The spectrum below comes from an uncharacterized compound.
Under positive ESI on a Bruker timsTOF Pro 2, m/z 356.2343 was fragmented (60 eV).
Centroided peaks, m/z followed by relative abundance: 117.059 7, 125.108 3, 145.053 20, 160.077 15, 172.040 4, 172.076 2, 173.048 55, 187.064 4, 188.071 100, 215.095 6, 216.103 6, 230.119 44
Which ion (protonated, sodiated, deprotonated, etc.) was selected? [M+H]+
Anyone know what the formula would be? C21H29N3O2
Elucidated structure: C1C2CN(C(=O)c3c(C)n(CCC)c4ccc(OC)cc34)CC2CN1C
